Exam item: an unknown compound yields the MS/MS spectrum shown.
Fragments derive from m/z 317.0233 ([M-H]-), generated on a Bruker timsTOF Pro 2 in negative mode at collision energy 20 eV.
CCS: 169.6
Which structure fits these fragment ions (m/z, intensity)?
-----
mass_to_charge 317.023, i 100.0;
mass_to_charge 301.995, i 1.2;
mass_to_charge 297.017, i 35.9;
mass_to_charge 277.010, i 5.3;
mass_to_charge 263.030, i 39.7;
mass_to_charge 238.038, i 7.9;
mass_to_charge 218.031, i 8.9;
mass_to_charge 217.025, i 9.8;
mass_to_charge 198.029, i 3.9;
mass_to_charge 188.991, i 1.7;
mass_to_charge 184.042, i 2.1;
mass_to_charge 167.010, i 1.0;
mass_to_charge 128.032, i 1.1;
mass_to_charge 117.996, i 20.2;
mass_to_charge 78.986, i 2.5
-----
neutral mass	318.0308
precursor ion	C12H11F2N2O2S2-
fragments	297.017 C12H10FN2O2S2-; 277.010 C12H9N2O2S2-; 238.038 C11H8F2N2S-; 217.025 C11H6FN2S-
neutral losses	FH (hydrogen fluoride) to 297.017
formula	C12H12F2N2O2S2
rdbe	7
groups	aniline nitrogen, benzene ring, thiazole, aryl fluoride
smiles	CS(=O)(=O)Cc1nc(CNc2c(F)cccc2F)cs1
